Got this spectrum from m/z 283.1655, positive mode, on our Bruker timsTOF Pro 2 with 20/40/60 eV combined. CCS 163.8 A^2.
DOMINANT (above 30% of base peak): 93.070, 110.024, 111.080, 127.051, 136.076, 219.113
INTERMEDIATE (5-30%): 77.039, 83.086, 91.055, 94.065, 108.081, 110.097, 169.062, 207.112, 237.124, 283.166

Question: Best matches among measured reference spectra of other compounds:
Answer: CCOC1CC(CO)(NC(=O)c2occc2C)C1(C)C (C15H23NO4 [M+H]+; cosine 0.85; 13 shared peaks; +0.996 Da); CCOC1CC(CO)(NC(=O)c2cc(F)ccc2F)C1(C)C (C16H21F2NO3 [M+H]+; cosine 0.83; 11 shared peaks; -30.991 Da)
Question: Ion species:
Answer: [M+H]+
Question: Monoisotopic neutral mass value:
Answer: 282.1580
Question: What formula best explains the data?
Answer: C14H22N2O4
Question: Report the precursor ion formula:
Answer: C14H23N2O4+
Question: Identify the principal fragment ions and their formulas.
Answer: 219.113 C12H15N2O2+, 169.062 C7H9N2O3+, 136.076 C8H10NO+, 127.051 C5H7N2O2+, 111.080 C7H11O+, 110.024 C5H4NO2+, 93.070 C7H9+, 91.055 C7H7+
Question: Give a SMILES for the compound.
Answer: CCOC1CC(CO)(NC(=O)c2cc(C)on2)C1(C)C
